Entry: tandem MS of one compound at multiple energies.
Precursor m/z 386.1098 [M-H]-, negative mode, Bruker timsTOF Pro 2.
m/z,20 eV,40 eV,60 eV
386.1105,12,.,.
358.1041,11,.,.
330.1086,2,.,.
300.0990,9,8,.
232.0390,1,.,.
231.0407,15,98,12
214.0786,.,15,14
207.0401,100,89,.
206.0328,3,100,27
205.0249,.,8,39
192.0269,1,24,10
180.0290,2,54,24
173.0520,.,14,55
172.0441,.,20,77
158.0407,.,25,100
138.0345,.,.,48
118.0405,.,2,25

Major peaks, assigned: 207.0401 C10H8FN2S-; 205.0249 C10H6FN2S-; 180.0290 C9H7FNS-; 118.0405 C6H4N3-
Which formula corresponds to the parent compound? C18H18FN5O2S
Report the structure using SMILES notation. Cc1sc(NC(=O)c2cn(CC3(C)COC3)nn2)nc1-c1ccc(F)cc1
